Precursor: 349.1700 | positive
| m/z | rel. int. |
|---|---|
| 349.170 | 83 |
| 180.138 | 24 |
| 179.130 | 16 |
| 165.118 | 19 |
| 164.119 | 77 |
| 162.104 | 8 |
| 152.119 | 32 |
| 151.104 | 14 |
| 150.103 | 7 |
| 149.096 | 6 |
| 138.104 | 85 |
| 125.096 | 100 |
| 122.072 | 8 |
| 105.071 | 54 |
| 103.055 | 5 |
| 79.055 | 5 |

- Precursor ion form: [M+H]+
- What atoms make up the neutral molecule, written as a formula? C17H24N4O2S
- Give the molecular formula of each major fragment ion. 164.119 C9H14N3+, 138.104 C7H12N3+, 105.071 C8H9+
- What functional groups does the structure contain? sulfonamide; benzene ring
- Molecular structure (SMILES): n1c(C(C)C)nn2c1CCC(NS(=O)(=O)c1ccccc1CC)C2
- Instrument: Bruker timsTOF Pro 2
- Which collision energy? 40 eV
- Collision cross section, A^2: 183.3
